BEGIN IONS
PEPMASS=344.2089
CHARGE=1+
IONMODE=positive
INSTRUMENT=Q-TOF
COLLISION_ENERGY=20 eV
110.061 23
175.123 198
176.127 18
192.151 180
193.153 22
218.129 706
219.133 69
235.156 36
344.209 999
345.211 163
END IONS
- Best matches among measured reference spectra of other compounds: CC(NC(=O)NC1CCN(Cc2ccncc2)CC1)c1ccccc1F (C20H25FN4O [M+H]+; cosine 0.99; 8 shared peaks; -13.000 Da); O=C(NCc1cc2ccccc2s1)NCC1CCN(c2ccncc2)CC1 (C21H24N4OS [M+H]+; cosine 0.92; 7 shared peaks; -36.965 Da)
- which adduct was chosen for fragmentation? [M+H]+
- Which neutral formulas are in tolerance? C13H28F3N5S (-0.4 ppm), C9H27FN9O2P (+2.0 ppm), C18H25N5O2 (+2.3 ppm), C10H30ClN9S (-5.0 ppm), C15H31F2NO3S (+6.9 ppm); 28 CHNOPSFCl formulas within 10 ppm
- Which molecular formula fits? C18H25N5O2
- Main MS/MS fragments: 235.156 C12H19N4O+; 218.129 C12H16N3O+; 192.151 C11H18N3+; 175.123 C11H15N2+
- Give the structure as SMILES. Cc1noc(C)c1CNC(=O)NC1CCN(Cc2ccncc2)CC1
- Name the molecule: 3-[(3,5-dimethyl-1,2-oxazol-4-yl)methyl]-1-{1-[(pyridin-4-yl)methyl]piperidin-4-yl}urea
